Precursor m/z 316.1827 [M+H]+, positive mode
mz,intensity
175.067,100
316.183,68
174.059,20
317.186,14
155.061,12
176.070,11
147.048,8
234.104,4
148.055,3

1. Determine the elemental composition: C18H22FN3O
2. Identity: N-cyclohexyl-2-[(7-fluoroquinolin-4-yl)amino]-N-methylacetamide
3. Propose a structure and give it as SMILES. CN(C(=O)CNc1ccnc2cc(F)ccc12)C1CCCCC1
4. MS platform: Bruker timsTOF Pro 2
5. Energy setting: stepped 20/40/60 eV
6. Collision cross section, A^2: 181.4
